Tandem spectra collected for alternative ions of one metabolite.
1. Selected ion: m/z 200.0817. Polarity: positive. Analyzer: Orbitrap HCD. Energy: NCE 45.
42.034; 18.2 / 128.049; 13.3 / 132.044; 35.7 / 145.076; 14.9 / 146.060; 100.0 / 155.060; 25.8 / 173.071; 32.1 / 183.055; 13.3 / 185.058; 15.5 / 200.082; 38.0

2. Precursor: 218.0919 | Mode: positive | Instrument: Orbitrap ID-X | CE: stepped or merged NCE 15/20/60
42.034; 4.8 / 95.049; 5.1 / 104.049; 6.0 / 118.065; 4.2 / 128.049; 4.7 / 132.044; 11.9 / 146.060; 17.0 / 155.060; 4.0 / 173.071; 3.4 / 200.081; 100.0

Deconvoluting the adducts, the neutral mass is 217.0850 from 200.0817 as [M+H-H2O]+; 217.0846 from 218.0919 as [M+H]+.
Anyone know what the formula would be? C11H11N3O2
Peak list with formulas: from the [M+H-H2O]+ precursor, 185.058 C10H7N3O+, 183.055 C11H7N2O+, 155.060 C10H7N2+
Q: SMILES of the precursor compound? Cn1cc(Nc2ccccc2)c(C(=O)O)n1
Identify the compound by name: 1-methyl-4-(phenylamino)-1H-pyrazole-3-carboxylic acid
